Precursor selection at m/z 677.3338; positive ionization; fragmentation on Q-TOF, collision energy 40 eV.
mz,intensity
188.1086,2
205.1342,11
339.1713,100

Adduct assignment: [2M+H]+
Proposed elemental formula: C20H22N2O3
Interpreted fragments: 339.1713 C20H23N2O3+; 205.1342 C12H17N2O+
Best-matching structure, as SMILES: C(c1cccc(C(=O)NC(C(=O)O)c2ccccc2)c1)N1CCCC1
